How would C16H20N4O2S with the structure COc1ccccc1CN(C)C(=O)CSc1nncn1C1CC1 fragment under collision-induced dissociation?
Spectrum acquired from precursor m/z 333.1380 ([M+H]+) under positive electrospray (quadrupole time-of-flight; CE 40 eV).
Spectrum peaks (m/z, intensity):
mz | RA | label
:--- | :--- | :---
91.054 | 100 | C7H7+
93.070 | 14 | C7H9+
121.065 | 70 | C8H9O+
154.044 | 25 | C6H8N3S+
182.039 | 39 | C7H8N3OS+
184.036 | 3 | 
CCS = 176.6
